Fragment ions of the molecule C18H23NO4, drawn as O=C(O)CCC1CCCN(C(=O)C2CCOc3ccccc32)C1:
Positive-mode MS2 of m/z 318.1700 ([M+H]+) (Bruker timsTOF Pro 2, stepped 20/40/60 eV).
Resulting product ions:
+++ [30-100%] | 105.070 / 133.065 / 140.108 / 318.171
++ [5-30%] | 77.039 / 79.055 / 96.081 / 103.055 / 158.118
+ [0-5%] | 115.055 / 133.029
